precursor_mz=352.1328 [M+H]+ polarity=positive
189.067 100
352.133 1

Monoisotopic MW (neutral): 351.1253
Formula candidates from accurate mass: C16H21N3O4S (+0.7 ppm), C15H26ClNO4S (-4.5 ppm), C19H23ClFNS (+9.0 ppm); 74 CHNOPSFCl formulas within 10 ppm
Elemental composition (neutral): C16H21N3O4S
Major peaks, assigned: 189.067 C10H9N2O2+
Give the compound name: 4-(3-ethyl-2-oxo-2,3-dihydro-1H-1,3-benzodiazole-5-carbonyl)-2,6-dimethyl-1lambda6-thiomorpholine-1,1-dione
Enter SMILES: CCn1c(=O)[nH]c2ccc(C(=O)N3CC(C)S(=O)(=O)C(C)C3)cc21
MS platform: Bruker timsTOF Pro 2
CE: 20 eV
Collision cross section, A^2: 184.7
